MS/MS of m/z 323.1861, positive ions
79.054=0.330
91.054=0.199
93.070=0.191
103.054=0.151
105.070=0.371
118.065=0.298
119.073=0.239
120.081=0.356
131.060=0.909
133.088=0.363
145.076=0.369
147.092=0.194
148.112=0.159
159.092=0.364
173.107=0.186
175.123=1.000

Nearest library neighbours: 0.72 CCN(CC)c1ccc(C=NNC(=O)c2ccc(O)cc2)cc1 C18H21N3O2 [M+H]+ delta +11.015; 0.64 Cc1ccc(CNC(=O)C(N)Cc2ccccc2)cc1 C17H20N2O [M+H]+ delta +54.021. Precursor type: [M+H]+. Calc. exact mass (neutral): 322.1794. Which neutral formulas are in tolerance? C9H20F2N10O (-0.4 ppm), C19H22N4O (-1.7 ppm), C14H22F4N4 (+2.4 ppm), C18H26O5 (+2.5 ppm), C12H19FN10 (+3.1 ppm); 12 CHNOPSFCl formulas within 5 ppm. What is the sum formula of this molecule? C19H22N4O. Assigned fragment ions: 175.123 C11H15N2+, 159.092 C10H11N2+, 145.076 C9H9N2+, 133.088 C9H11N+, 131.060 C8H7N2+, 120.081 C8H10N+, 105.070 C8H9+, 79.054 C6H7+. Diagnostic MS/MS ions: 91.054 = benzyl/tropylium. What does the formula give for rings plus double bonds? 11. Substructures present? aniline nitrogen; nitrile; benzene ring; pyridine. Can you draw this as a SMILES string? CCN(CC)c1ccc(C=Nn2c(C)cc(C)c(C#N)c2=O)cc1. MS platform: Orbitrap ID-X. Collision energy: 60% (normalized).
